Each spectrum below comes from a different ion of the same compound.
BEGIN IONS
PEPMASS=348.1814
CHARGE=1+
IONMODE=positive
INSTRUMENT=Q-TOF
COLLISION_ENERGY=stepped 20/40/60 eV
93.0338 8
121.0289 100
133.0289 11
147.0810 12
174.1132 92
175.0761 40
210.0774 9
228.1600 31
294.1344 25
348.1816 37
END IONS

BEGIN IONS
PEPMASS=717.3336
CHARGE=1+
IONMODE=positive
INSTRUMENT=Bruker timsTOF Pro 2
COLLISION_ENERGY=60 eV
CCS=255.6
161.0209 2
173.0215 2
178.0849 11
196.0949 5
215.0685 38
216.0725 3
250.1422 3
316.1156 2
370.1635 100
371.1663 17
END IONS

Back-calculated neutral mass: 347.1741 from 348.1814 as [M+H]+, 347.1722 from 717.3336 as [2M+Na]+.
Q: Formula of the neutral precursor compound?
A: C19H25NO5
Q: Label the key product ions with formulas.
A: from the [M+H]+ precursor, 294.1344 C15H20NO5+, 175.0761 C11H11O2+, 174.1132 C8H16NO3+, 147.0810 C10H11O+, 121.0289 C7H5O2+
Q: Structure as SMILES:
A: O=C(O)CCN(C(=O)c1ccccc1OCC1CC1)C1CCOCC1
